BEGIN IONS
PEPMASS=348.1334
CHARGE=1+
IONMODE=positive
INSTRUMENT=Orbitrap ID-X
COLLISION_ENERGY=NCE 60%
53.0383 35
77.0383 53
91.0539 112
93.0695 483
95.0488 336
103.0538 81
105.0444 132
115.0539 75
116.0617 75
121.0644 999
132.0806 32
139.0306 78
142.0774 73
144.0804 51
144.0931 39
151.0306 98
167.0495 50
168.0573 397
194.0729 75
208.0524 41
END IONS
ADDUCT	[M+Na]+
NEUTRAL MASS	325.1445
CANDIDATE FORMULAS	C17H24ClNO3 (-0.9 ppm), C9H24N7O2PS (-2.5 ppm), C11H19N9OS (+2.6 ppm); 19 CHNOPSFCl formulas within 5 ppm
FORMULA	C17H24ClNO3
